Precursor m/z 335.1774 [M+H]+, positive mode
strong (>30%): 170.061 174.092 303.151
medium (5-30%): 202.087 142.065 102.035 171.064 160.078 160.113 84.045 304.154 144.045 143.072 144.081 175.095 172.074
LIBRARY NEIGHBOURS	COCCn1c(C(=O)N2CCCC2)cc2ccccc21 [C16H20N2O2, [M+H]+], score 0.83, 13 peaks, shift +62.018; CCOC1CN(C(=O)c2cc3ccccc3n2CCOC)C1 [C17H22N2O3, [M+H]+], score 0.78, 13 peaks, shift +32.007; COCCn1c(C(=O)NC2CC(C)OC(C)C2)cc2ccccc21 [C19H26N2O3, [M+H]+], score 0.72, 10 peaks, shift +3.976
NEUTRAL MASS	334.1693
CANDIDATE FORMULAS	C18H23FN2O3 (+2.6 ppm), C8H21F3N8O3 (+3.7 ppm), C14H22N8S (+3.9 ppm), C18H23F5 (-5.6 ppm); 40 CHNOPSFCl formulas within 10 ppm
FORMULA	C18H23FN2O3
FRAGMENTS	303.151 C17H20FN2O2+, 174.092 C11H12NO+, 160.078 C7H11FNO2+, 142.065 C10H8N+, 102.035 C4H5FNO+
GROUPS	amide; methoxy; benzene ring; indole
NAME	2-[2-(fluoromethyl)-1,4-oxazepane-4-carbonyl]-1-(2-methoxyethyl)-1H-indole
SMILES	FCC1CN(C(=O)c2cc3ccccc3n2CCOC)CCCO1
INSTRUMENT	Bruker timsTOF Pro 2
COLLISION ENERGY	40 eV
CCS	176.6
